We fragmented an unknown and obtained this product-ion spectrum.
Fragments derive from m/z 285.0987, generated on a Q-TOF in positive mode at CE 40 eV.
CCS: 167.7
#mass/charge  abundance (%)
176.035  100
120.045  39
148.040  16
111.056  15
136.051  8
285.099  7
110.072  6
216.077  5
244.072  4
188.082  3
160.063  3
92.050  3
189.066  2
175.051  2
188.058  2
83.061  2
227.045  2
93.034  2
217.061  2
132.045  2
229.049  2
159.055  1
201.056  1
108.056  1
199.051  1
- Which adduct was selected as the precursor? [M+H]+
- Formula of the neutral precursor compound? C14H12N4O3
- Annotation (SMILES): Cc1ncc(NC(=O)c2cccc3c2oc(=O)n3C)cn1
